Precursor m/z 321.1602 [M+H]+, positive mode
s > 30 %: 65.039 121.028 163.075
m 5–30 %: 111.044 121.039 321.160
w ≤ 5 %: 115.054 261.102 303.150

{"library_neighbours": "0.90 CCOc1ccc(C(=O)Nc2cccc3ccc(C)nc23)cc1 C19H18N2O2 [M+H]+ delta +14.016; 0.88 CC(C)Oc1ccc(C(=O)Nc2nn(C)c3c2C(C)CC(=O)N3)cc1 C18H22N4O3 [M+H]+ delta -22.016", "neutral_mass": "320.1525", "formula": "C20H20N2O2", "smiles": "Cc1ccc2cccc(NC(=O)c3ccc(OC(C)C)cc3)c2n1", "instrument": "Orbitrap ID-X, MSn scans merged into one pseudo-MS2", "collision_energy": "stepped or merged NCE 20/30/40/60"}
